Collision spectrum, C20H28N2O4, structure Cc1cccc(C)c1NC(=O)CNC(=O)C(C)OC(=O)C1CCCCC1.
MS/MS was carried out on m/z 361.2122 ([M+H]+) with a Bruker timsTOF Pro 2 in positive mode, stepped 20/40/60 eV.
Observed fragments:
below 5%: 107.074 [C7H9N+] 168.103 [C9H14NO2+] 343.202 [C20H27N2O3+] 361.213 [C20H29N2O4+]. 5-30%: 102.055 [C4H8NO2+] 105.070 [C8H9+] 130.050 [C5H8NO3+] 179.118 [C10H15N2O+] 183.102 [C10H15O3+] 233.129 [C13H17N2O2+] 240.124 [C12H18NO4+] 251.140 [C13H19N2O3+]. above 30% of base peak: 83.086 [C6H11+] 111.081 [C7H11O+] 122.097 [C8H12N+].
Ion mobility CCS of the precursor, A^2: 186.8
